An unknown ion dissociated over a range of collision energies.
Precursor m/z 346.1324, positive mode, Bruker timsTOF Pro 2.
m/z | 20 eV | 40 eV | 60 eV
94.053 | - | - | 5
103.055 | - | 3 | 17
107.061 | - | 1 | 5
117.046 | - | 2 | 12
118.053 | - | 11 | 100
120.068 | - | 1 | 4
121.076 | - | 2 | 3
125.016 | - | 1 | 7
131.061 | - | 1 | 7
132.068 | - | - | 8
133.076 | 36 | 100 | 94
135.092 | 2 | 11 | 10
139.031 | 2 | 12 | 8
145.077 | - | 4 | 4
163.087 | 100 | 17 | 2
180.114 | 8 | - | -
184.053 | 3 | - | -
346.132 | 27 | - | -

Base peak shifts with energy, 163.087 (C9H11N2O+) first, then 118.053 (C7H6N2+) at the top of the ramp.
adduct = [M+H]+
fragments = 163.087 C9H11N2O+, 139.031 C8H8Cl+, 135.092 C8H11N2+, 133.076 C8H9N2+, 118.053 C7H6N2+, 103.055 C8H7+
formula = C18H20ClN3O2
smiles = O=C(CCc1cccc(Cl)c1)NC1(c2ncccn2)CCOCC1
name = 3-(3-chlorophenyl)-N-[4-(pyrimidin-2-yl)oxan-4-yl]propanamide
